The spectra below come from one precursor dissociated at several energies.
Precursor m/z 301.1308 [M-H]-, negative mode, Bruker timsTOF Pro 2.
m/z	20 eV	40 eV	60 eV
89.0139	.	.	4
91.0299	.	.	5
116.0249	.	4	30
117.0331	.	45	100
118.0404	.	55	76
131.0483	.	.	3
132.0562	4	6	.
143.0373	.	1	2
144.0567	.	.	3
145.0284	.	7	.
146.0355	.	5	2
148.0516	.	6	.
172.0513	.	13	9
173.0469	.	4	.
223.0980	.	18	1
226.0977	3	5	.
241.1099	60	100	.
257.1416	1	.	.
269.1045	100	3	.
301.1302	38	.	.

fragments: 269.1045 C14H13N4O2-; 241.1099 C13H13N4O-; 223.0980 C13H11N4-; 172.0513 C9H6N3O-; 118.0404 C6H4N3-; 116.0249 C6H2N3-
formula: C15H18N4O3
smiles: COC(=O)C1CC(C)CCN1C(=O)c1ccnc2[nH]cnc12
name: methyl 1-{3H-imidazo[4,5-b]pyridine-7-carbonyl}-4-methylpiperidine-2-carboxylate
